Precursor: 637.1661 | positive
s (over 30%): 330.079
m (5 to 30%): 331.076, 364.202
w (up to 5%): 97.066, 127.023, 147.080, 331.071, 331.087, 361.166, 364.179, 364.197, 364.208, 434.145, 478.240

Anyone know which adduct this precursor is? [2M+Na]+. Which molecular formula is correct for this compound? C15H17NO4S. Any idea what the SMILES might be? COC(=O)CC(NC(=O)c1cc(C)oc1C)c1cccs1. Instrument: Bruker timsTOF Pro 2. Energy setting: 20/40/60 eV combined. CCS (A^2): 249.4.
